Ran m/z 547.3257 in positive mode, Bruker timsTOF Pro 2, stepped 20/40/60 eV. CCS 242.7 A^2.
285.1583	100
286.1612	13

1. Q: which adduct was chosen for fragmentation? [2M+Na]+
2. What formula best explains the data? C15H22N2O2
